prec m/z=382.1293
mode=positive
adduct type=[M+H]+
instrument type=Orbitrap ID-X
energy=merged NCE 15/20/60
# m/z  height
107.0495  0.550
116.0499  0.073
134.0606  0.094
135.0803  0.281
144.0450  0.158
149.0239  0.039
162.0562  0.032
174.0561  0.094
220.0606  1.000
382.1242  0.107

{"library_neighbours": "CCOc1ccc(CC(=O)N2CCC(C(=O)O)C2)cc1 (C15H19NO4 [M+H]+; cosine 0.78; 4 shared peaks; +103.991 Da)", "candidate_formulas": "C10H24FN3O9S (+0.8 ppm), C21H19NO6 (+2.1 ppm), C15H20F4N3O2P (-2.4 ppm); 61 CHNOPSFCl formulas within 5 ppm", "formula": "C21H19NO6", "smiles": "COc1cccc2cc(C(=O)Nc3ccc(C(=O)OC(C)C)cc3)c(=O)oc12"}
